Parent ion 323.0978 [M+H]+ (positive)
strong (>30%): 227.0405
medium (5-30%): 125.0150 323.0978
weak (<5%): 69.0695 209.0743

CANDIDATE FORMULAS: C16H19ClN2OS (-0.4 ppm), C10H18ClF3N2O4 (-0.6 ppm), C18H20Cl2O (+4.4 ppm), C11H14ClF3N6 (-4.8 ppm), C17H20ClO2P (+4.9 ppm); 32 CHNOPSFCl formulas within 5 ppm
FORMULA: C16H19ClN2OS
FRAGMENTS: 227.0405 C10H12ClN2S+; 125.0150 C7H6Cl+
RDBE: 8
SMILES: O=C(C1CCCC1)N1CCN=C1SCc1ccc(Cl)cc1
INSTRUMENT: Orbitrap ID-X
COLLISION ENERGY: 20% (normalized)
